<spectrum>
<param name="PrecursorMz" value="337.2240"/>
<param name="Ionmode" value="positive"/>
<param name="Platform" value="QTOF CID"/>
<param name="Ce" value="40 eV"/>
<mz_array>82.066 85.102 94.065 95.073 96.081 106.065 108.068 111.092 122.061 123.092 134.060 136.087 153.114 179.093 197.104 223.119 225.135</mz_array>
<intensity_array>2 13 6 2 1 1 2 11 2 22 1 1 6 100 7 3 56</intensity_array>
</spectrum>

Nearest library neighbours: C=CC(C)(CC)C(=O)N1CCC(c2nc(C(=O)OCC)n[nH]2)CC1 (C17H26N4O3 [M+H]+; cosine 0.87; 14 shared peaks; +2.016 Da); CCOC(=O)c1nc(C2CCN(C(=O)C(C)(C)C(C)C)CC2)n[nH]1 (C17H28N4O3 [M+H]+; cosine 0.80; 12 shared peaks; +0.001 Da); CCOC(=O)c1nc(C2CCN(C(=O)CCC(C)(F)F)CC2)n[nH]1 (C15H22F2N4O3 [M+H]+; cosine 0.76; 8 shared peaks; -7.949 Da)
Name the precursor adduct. [M+H]+
What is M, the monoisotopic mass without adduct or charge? 336.2161
Formulas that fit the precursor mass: C17H28N4O3 (+1.7 ppm), C16H33ClN2O3 (-3.7 ppm), C13H24N10O (+9.7 ppm); 19 CHNOPSFCl formulas within 10 ppm
What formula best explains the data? C17H28N4O3
Canonical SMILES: CCOC(=O)c1nc(C2CCN(C(=O)C(C)C(C)(C)C)CC2)n[nH]1
